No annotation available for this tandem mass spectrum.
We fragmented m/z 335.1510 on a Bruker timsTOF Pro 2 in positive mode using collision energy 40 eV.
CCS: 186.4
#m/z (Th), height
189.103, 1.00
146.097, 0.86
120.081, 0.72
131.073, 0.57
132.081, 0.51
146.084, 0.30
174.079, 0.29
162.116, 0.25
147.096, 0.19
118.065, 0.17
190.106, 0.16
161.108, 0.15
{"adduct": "[M+H]+", "precursor_ion": "C19H19N4O2+", "fragments": "189.103 C11H13N2O+; 174.079 C10H10N2O+; 162.116 C10H14N2+; 146.097 C10H12N+; 146.084 C9H10N2+; 132.081 C9H10N+; 131.073 C9H9N+; 120.081 C8H10N+", "formula": "C19H18N4O2", "groups": "amide; aniline nitrogen; nitrile; benzene ring", "smiles": "CN1CCN(C(=O)C(=O)Nc2cccc(C#N)c2)Cc2ccccc21"}
